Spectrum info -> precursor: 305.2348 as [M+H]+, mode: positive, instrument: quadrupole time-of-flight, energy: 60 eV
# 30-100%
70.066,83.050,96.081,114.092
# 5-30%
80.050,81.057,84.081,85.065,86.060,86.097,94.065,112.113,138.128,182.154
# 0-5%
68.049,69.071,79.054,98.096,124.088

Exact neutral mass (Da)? 304.2263. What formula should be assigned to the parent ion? C17H29N4O+. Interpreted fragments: 182.154 C11H20NO+, 114.092 C6H12NO+, 96.081 C6H10N+, 83.050 C5H7O+, 70.066 C4H8N+. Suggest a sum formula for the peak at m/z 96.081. C6H10N+. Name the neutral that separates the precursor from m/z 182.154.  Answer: C6H9N3. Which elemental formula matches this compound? C17H28N4O. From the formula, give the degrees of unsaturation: 6. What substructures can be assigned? tertiary amine. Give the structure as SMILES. Cn1c(CN(CC2CCCO2)C2CCCC2)nnc1C1CC1.
